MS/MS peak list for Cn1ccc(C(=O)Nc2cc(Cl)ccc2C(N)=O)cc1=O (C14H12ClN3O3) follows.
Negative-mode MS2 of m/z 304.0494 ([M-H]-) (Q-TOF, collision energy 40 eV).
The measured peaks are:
'80.0505' '12'
'108.0457' '35'
'126.0111' '7'
'151.0056' '2'
'194.9965' '10'
'243.0200' '19'
'244.0275' '17'
'250.0623' '8'
'258.0422' '2'
'261.0435' '7'
'270.0075' '36'
'286.0393' '100'
CCS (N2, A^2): 169.1
